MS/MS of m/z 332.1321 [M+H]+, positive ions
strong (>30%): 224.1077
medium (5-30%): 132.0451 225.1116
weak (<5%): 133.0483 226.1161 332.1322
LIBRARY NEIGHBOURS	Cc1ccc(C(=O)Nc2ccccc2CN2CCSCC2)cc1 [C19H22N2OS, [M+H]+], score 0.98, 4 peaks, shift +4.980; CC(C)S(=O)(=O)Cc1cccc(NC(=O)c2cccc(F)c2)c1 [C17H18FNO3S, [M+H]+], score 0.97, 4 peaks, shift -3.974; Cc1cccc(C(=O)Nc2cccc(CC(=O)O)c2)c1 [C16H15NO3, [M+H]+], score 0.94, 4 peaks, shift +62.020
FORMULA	C18H21NO3S
FRAGMENTS	224.1077 C15H14NO+; 132.0451 C8H6NO+
GROUPS	amide, methoxy, benzene ring
SMILES	COCCS(=O)Cc1cccc(NC(=O)c2cccc(C)c2)c1
INSTRUMENT	Bruker timsTOF Pro 2
COLLISION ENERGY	20 eV
CCS	180.5
